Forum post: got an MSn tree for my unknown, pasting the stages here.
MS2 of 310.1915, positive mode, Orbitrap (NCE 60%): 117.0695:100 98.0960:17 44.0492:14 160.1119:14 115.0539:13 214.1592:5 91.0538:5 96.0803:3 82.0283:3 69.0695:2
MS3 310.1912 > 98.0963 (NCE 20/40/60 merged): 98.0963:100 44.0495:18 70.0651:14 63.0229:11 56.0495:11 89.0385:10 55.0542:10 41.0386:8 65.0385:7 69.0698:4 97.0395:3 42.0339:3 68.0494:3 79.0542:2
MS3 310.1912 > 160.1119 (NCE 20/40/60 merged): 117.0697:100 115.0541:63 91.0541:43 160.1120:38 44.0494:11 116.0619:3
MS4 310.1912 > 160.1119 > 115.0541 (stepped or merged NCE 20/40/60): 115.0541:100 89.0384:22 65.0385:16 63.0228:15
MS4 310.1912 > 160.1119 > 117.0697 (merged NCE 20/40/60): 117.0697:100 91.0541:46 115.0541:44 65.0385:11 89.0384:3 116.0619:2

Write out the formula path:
C19H24N3O+ -(C13H12N2O)-> C6H12N+
C19H24N3O+ -(C8H10N2O)-> C11H14N+ -(C2H7N)-> C9H7+
C19H24N3O+ -(C8H10N2O)-> C11H14N+ -(C2H5N)-> C9H9+
{"adduct": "[M+H]+", "formula": "C19H23N3O", "smiles": "c1cnc(OCC2CCCN(C3Cc4ccccc4C3)C2)nc1"}
